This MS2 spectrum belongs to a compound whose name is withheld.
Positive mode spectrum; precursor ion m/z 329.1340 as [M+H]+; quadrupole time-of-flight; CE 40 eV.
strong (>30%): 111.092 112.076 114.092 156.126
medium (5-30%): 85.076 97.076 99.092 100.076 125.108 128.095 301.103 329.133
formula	C15H21FN2O3S
name	1-(5-fluoro-2-methylbenzenesulfonyl)-4-(oxolan-3-yl)piperazine
smiles	Cc1ccc(F)cc1S(=O)(=O)N1CCN(C2CCOC2)CC1
